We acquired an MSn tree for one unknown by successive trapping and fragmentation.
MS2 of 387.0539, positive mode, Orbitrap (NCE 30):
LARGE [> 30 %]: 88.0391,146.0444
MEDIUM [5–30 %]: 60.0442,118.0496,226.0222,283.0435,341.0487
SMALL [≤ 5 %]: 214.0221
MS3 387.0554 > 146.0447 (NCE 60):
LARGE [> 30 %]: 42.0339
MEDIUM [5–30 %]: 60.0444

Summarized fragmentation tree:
C15H20BrN2O5+ -(C10H12BrNO)-> C5H8NO4+
1. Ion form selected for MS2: [M+H]+
2. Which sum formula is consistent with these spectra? C15H19BrN2O5
3. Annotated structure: C(=O)(O)CN(CC(=O)O)CC(=O)Nc1c(C)cc(C)c(Br)c1C
4. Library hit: Mebrofenin
